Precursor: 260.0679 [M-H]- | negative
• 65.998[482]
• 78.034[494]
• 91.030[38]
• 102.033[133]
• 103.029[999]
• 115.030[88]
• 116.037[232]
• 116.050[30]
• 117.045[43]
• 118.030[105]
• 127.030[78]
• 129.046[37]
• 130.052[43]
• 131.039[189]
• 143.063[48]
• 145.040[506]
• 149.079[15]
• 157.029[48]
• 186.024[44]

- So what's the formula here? C12H11N3O4
- Give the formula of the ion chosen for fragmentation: C12H10N3O4-
- Interpreted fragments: 145.040 C8H5N2O-, 78.034 C5H4N-, 65.998 C3NO-
- Structure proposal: CN(CC(=O)O)C(=O)c1cc(-c2ccncc2)on1
- MS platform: Bruker timsTOF Pro 2
- Energy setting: 60 eV
- CCS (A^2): 161.4
